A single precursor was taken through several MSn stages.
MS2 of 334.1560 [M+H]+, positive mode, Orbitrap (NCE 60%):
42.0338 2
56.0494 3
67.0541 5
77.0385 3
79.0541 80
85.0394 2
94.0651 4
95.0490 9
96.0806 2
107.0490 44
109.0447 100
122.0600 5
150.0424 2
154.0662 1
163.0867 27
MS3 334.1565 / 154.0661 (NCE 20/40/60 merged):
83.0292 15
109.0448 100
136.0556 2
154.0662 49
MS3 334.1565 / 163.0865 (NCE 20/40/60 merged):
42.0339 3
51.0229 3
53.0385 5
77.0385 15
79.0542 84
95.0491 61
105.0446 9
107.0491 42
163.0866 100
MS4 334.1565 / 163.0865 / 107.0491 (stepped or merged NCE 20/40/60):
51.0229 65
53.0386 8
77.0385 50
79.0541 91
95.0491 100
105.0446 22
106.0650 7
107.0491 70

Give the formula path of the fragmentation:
C17H21FN3O3+, minus C9H12N2O2 gives C8H9FNO+
C17H21FN3O3+, minus C8H10FNO2 gives C9H11N2O+, minus C2H4N2 gives C7H7O+
Write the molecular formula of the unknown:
C17H20FN3O3
Write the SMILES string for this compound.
Cc1noc(C2CC(O)C(CNC(=O)Cc3ccc(F)cc3)C2)n1
